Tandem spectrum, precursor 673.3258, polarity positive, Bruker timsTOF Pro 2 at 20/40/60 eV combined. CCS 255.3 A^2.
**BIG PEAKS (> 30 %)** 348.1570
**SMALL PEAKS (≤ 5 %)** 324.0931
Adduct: [2M+Na]+
Formula: C20H23NO3
